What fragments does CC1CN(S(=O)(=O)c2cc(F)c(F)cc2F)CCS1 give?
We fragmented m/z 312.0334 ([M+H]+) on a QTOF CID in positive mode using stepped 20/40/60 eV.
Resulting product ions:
#Ion m/z	Intensity
70.0654	31
73.0103	9
81.0137	13
88.0217	100
101.0421	31
102.0376	44
116.0534	83
117.0610	98
119.0104	19
131.0100	39
147.0056	25
180.0159	14
194.9727	50
252.0302	36
254.9762	20
312.0339	100
